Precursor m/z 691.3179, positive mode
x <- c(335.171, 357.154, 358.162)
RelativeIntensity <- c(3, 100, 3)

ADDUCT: [2M+Na]+
FORMULA: C16H22N4O4
INSTRUMENT: Bruker timsTOF Pro 2
COLLISION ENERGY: 20 eV
CCS: 247.1
